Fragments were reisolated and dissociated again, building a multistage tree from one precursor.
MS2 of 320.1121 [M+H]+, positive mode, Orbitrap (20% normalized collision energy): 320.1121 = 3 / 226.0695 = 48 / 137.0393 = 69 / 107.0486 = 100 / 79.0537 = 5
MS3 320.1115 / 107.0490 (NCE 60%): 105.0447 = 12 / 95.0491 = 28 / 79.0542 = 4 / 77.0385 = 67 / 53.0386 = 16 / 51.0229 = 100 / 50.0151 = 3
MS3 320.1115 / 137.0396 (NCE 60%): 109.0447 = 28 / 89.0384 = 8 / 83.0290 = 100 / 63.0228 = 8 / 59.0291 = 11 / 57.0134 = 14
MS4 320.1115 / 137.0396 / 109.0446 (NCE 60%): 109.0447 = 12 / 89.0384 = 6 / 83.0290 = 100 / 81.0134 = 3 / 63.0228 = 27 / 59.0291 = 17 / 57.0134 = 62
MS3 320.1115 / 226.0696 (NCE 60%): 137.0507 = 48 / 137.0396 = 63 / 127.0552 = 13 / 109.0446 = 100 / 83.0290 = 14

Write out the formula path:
C17H19FNO2S+, minus C10H12FNOS gives C7H7O+
C17H19FNO2S+, minus C9H13NOS gives C8H6FO+, minus CO gives C7H6F+
C17H19FNO2S+, minus C6H6O gives C11H13FNOS+
Predicted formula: C17H18FNO2S. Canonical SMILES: c1(C(=O)N2CCSC(c3ccco3)CC2)ccc(C)c(F)c1.
